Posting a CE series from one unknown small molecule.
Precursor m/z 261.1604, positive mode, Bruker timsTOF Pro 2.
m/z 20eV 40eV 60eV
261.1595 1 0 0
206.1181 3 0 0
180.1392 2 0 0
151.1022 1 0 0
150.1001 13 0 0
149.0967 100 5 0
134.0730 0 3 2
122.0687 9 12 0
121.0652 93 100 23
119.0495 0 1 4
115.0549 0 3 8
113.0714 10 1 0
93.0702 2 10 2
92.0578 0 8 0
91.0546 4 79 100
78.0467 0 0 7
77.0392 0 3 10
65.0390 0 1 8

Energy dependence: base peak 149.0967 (C10H13O+) at low CE -> 91.0546 (C7H7+) at high CE.
1. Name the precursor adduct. [M+H]+
2. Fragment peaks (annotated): 149.0967 C10H13O+; 121.0652 C8H9O+; 113.0714 C5H9N2O+; 93.0702 C7H9+; 91.0546 C7H7+
3. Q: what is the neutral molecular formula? C15H20N2O2
4. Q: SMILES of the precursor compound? C#CCNC(=O)N(C)C(C)Cc1ccccc1OC
